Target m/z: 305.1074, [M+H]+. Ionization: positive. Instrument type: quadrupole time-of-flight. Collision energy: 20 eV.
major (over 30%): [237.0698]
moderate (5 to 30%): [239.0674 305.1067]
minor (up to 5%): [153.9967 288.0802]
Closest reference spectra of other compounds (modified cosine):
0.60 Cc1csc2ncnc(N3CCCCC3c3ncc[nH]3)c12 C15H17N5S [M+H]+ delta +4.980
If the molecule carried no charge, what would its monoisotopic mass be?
304.0994
What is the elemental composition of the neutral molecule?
C14H16N4O2S
Report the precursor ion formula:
C14H17N4O2S+
For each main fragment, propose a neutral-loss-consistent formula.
237.0698 C11H13N2O2S+
Molecular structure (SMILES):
NC(=O)c1ccc(C(=O)N2CCCC2Cn2cccn2)s1
